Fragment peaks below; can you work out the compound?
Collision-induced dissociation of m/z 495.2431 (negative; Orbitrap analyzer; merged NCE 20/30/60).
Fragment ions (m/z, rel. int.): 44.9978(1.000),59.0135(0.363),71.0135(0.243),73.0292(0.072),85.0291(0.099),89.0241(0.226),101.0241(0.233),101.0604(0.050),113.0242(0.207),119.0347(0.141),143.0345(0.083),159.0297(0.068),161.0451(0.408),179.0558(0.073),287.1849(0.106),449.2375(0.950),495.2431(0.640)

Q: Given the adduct [M+HCOO]-, what is the neutral mass? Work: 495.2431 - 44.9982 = 450.2449 Da.
Within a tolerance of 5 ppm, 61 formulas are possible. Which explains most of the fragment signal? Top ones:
C22H39FO6S -0.5 ppm, 100%
C18H30N10O4 -0.6 ppm, 100%
C21H38O10 -3.6 ppm, 100%
Tie-break: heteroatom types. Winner C21H38O10 (-3.6 ppm, RDBE 3); runner-up C18H30N10O4 needs more element kinds.
Here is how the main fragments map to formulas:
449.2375 C21H37O10-, loss of formic acid from the adduct (CH2O2)
161.0451 C6H9O5-, loss of C16H30O7
101.0241 C4H5O3-, loss of C18H34O9
89.0241 C3H5O3-, loss of C19H34O9
71.0135 C3H3O2-, loss of C19H36O10
59.0135 C2H3O2-, loss of C20H36O10; acetate or sugar cross-ring ion
44.9978 CHO2-, loss of C21H38O10
Substructure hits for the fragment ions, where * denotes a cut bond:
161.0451 *C1OC(CO)C(O)C(O)C1O
101.0241 *C(O)C(O)C(*)CO
What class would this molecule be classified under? Terpene glycosides
The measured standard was Atractyloside B (C21H38O10), SMILES CC(C)(OC1OC(CO)C(O)C(O)C1O)C1CCC(O)(CO)C2CC(O)C(C)(O)C2C1.
